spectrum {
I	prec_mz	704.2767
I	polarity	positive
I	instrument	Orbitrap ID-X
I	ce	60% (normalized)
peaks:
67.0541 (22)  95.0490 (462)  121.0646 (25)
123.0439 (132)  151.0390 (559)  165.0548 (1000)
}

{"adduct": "[M+NH4]+", "formula": "C31H42O17", "fragments": "165.0548 C9H9O3+; 151.0390 C8H7O3+; 95.0490 C6H7O+", "class": "Saccharolipids", "np_class": "Terpenoids; Monoterpenoids", "name": "Nuezhenide", "smiles": "CC=C1C(OC2OC(CO)C(O)C(O)C2O)OC=C(C(=O)OC)C1CC(=O)OCC1OC(OCCc2ccc(O)cc2)C(O)C(O)C1O", "main_family": "Oleaceae"}
